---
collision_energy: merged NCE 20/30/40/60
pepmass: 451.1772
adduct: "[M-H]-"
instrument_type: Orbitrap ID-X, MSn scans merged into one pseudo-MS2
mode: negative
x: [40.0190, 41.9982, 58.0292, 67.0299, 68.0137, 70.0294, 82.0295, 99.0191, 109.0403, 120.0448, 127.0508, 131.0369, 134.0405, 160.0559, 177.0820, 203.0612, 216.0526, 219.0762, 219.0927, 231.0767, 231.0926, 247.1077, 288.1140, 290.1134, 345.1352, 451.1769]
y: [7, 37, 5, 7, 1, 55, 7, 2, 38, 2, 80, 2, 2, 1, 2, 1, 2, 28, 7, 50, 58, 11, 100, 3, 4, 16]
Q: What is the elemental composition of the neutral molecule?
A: C24H25FN4O4
Q: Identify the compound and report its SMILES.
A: COc1ccccc1CN1C(=O)NC(CCC(=O)NCCc2c[nH]c3ccc(F)cc23)C1=O
